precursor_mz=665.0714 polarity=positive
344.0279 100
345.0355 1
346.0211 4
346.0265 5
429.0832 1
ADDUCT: [2M+Na]+
FORMULA: C11H10F3N3O3S
INSTRUMENT: Bruker timsTOF Pro 2
COLLISION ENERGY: 20 eV
CCS: 234.4
